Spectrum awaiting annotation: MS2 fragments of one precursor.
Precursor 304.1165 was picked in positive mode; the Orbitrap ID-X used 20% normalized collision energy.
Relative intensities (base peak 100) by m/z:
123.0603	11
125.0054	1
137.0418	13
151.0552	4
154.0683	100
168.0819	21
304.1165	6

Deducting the [M+H]+ adduct from the precursor gives 304.1165 - 1.0073 = 303.1092 Da.
Elemental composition C17H18FNOS (-0.3 ppm, RDBE 9), picked from 21 formulas within 5 ppm.
Product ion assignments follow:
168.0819 C9H11FNO+, loss of C8H8S
154.0683 C8H12NS+, loss of C9H7FO
151.0552 C9H8FO+, loss of C8H11NS
137.0418 C8H9S+, loss of C9H10FNO
123.0603 C8H8F+, loss of C9H11NOS
Candidate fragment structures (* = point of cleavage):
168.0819 *NC(=O)CCc1ccccc1F
154.0683 *NCC1(c2ccsc2)CC1
151.0552 *C(=O)CCc1ccccc1F
137.0418 *CC1(c2ccsc2)CC1
Assigned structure O=C(CCc1ccccc1F)NCC1(c2ccsc2)CC1; molecular formula C17H18FNOS.
